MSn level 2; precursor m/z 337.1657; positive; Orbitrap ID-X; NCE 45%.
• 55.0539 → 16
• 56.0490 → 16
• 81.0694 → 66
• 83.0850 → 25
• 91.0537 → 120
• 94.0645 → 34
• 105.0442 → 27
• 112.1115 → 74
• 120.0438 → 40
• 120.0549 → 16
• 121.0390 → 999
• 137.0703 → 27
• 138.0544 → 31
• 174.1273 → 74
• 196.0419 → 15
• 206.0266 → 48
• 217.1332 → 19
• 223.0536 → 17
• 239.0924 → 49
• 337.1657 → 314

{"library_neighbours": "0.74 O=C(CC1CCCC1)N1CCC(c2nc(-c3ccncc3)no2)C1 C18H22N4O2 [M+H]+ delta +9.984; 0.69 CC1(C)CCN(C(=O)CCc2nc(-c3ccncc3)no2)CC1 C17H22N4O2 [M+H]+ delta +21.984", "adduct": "[M+H]+", "neutral_mass": "336.1586", "candidate_formulas": "C9H18F2N10O2 (+0.6 ppm), C19H20N4O2 (-0.6 ppm), C11H22ClFN8O (-1.5 ppm), C12H25F4N2O2P (-1.6 ppm), C13H25ClF4N2O (-2.2 ppm); 22 CHNOPSFCl formulas within 5 ppm", "formula": "C19H20N4O2", "fragments": "239.0924 C13H11N4O+; 174.1273 C12H16N+; 120.0438 C7H6NO+; 94.0645 C6H8N+; 81.0694 C6H9+", "smiles": "CC(C)CCC(=O)Nc1ccccc1-c1nc(-c2ccncc2)no1"}
